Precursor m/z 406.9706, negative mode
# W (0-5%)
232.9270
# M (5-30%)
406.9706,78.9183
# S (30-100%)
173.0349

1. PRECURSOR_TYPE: [M-H]-
2. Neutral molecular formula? C16H13BrN2O4S
3. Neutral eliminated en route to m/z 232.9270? C9H6N2O2
4. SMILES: CS(=O)(=O)c1ccc(Br)c(C(=O)Nc2ccc3c(c2)C(=O)NC3)c1
5. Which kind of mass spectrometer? Orbitrap ID-X
6. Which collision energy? 20% (normalized)
